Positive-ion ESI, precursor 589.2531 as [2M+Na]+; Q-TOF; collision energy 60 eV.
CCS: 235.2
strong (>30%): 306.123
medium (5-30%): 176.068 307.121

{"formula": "C16H17N3O2", "rdbe": "10", "smiles": "COC1Cc2ccccc2N(C(=O)c2ccc(C)nn2)C1"}
